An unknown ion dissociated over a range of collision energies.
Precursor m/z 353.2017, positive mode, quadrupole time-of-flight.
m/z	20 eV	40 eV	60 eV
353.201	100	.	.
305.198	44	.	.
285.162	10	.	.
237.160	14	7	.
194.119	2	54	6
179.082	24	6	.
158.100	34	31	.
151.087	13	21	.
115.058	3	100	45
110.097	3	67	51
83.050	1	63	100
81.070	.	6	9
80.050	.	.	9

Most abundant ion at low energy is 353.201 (C17H29N4O2S+); at high energy it is 83.050 (C5H7O+).
PRECURSOR_TYPE: [M+H]+
Fragmentation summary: 305.198 C16H25N4O2+; 237.160 C13H21N2O2+; 194.119 C11H16NO2+; 179.082 C9H11N2O2+; 158.100 C8H16NS+; 151.087 C8H11N2O+; 115.058 C6H11S+; 110.097 C7H12N+
Which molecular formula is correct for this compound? C17H28N4O2S
Structure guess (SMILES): CSC1(CNC(=O)C2OCCC2Cn2cccn2)CCN(C)CC1
